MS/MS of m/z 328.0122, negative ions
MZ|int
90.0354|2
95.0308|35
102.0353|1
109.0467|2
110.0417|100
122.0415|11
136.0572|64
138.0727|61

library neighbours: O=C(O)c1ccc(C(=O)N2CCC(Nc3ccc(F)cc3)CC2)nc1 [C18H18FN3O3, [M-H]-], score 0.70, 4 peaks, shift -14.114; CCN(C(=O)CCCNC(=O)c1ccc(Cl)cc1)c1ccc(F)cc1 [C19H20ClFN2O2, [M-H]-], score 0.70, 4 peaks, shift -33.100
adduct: [M-H]-
formula: C13H12FNO4S2
fragments: 138.0727 C8H9FN-; 136.0572 C8H7FN-; 122.0415 C7H5FN-; 110.0417 C6H5FN-; 95.0308 C6H4F-
groups: carboxylic acid; aniline nitrogen; sulfonamide; benzene ring; thiophene; aryl fluoride
smiles: CCN(c1cccc(F)c1)S(=O)(=O)c1cc(C(=O)O)cs1
instrument: Bruker timsTOF Pro 2
collision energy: 60 eV
ccs: 172.5
